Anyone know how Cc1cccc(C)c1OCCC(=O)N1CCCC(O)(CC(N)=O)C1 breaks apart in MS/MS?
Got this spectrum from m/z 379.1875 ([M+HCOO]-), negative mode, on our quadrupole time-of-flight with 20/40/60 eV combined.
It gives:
[121.0656, 66] = C8H9O-, [124.0399, 3] = C6H6NO2-, [134.0615, 3] = C8H8NO-, [152.0716, 91] = C8H10NO2-, [194.0305, 2], [211.1091, 100] = C10H15N2O3-
Ion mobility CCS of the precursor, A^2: 191.9
